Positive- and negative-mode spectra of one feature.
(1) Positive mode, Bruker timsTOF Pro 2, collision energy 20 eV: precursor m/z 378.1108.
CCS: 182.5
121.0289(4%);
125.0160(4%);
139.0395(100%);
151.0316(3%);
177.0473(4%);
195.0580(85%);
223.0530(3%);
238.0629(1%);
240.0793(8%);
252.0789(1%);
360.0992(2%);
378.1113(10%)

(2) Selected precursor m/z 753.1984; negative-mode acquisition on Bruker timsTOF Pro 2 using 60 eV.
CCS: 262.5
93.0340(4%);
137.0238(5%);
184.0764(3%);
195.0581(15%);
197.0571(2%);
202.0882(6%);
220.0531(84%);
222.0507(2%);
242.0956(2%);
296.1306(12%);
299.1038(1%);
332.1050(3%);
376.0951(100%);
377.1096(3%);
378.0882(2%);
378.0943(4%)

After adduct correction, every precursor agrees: 377.1035 from 378.1108 as [M+H]+; 377.1028 from 753.1984 as [2M-H]-.
1. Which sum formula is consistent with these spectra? C19H20ClNO5
2. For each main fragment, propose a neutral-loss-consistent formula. from the [2M-H]- precursor, 376.0951 C19H19ClNO5-; 296.1306 C18H18NO3-; 220.0531 C12H11ClNO-; 202.0882 C12H12NO2-; 195.0581 C11H12ClO-
3. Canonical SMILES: Cc1oc(CNC(=O)C2(c3ccccc3Cl)CCOCC2)cc1C(=O)O
